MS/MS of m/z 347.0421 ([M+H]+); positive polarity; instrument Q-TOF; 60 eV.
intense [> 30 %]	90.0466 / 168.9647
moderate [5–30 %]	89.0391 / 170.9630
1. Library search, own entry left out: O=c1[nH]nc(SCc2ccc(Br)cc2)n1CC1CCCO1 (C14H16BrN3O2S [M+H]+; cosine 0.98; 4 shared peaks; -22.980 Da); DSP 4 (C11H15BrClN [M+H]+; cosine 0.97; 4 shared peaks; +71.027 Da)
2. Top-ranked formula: C13H19BrN2O2S
3. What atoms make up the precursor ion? C13H20BrN2O2S+
4. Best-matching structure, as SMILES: CC1CC(N)CCN1S(=O)(=O)Cc1ccc(Br)cc1
